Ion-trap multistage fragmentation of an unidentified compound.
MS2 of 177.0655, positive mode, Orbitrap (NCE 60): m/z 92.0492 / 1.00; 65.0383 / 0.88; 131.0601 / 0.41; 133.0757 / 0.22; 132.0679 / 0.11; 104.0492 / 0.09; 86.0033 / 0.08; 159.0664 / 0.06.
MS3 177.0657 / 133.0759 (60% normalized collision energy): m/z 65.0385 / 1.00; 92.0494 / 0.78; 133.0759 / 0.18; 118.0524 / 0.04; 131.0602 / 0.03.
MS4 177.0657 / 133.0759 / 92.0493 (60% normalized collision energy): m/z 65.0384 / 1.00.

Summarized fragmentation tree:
C9H9N2O2+, minus CO2 gives C8H9N2+, minus C2H3N gives C6H6N+
1. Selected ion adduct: [M+H]+
2. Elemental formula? C9H8N2O2
3. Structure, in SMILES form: Cc1nc2ccc(C(=O)O)cc2[nH]1
